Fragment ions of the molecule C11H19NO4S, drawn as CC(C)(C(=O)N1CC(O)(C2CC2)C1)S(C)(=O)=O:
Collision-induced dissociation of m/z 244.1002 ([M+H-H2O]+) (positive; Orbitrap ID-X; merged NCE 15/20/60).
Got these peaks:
59.0489 100 C3H7O+ | 165.1149 91 C10H15NO+ | 166.9954 48 | 97.0073 32 | 185.0062 27 | 244.1016 25 | 96.0804 25 C6H10N+ | 164.1070 20 C10H14NO+ | 140.9793 17 | 61.0104 17 C2H5S+ | 62.9897 16 CH3OS+
